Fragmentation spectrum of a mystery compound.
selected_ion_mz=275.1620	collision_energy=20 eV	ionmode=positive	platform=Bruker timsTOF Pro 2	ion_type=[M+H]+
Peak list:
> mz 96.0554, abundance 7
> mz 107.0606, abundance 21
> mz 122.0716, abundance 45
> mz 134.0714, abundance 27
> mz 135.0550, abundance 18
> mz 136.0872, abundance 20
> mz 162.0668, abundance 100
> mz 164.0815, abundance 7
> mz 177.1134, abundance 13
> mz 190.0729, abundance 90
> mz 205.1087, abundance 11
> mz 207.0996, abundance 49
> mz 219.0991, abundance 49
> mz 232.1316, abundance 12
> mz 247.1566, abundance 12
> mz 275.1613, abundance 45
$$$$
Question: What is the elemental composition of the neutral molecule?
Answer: C13H18N6O
Question: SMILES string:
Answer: Cc1c(C(=O)NC2CC2(C)C)nnn1-c1cnn(C)c1
